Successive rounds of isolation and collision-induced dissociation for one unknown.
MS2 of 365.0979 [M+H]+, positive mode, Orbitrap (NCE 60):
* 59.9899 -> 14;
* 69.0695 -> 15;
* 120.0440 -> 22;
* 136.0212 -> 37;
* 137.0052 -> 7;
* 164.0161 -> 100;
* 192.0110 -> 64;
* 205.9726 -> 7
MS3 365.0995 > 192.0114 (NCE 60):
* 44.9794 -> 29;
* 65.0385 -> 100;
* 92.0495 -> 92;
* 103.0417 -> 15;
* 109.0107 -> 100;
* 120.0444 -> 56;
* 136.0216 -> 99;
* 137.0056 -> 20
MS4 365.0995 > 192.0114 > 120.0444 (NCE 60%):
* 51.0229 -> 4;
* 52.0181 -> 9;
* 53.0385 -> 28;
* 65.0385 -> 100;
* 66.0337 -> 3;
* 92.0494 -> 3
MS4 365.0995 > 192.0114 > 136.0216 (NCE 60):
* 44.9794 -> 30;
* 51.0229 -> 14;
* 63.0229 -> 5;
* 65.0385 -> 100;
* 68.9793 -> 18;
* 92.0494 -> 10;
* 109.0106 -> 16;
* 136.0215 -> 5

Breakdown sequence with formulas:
C17H21N2O3S2+ -(C8H15NOS)-> C9H6NO2S+ -(C2O2)-> C7H6NS+
Formula:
C17H20N2O3S2
Which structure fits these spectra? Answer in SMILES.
CCOC(=O)c1c(-c2ccco2)csc1NC(=S)NC1CCCC1
